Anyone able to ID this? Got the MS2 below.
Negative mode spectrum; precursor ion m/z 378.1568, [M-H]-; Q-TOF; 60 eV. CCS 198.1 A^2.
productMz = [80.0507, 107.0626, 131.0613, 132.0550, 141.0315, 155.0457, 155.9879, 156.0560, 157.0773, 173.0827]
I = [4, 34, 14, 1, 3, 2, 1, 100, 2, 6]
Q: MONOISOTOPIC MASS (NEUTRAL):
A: 379.1644
Q: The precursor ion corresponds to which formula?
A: C20H20N5O3-
Q: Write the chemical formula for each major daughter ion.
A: 173.0827 C9H9N4-, 156.0560 C9H6N3-, 131.0613 C8H7N2-, 80.0507 C5H6N-
Q: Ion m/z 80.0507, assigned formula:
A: C5H6N-
Q: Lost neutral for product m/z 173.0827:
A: C11H11NO3
Q: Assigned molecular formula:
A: C20H21N5O3
Q: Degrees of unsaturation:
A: 13
Q: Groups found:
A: urea; benzene ring; pyridine; pyrazole
Q: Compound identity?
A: 1-[1-(2,3-dihydro-1,4-benzodioxin-6-yl)ethyl]-3-[1-(4-methylpyridin-2-yl)-1H-pyrazol-5-yl]urea
Q: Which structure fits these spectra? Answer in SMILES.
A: Cc1ccnc(-n2nccc2NC(=O)NC(C)c2ccc3c(c2)OCCO3)c1
